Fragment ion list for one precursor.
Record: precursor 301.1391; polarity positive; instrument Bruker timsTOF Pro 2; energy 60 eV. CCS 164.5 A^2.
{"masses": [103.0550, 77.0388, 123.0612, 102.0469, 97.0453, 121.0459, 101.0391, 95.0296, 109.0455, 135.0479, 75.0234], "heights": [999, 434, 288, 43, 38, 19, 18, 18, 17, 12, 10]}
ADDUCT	[M+H]+
NEUTRAL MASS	300.1308
PRECURSOR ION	C14H22FN2O2S+
DIAGNOSTIC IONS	77.0388 = phenyl
FORMULA	C14H21FN2O2S
GROUPS	tertiary amine; sulfonamide; benzene ring; piperidine; aryl fluoride
SMILES	CS(=O)(=O)NC1CCN(CCc2ccccc2F)CC1
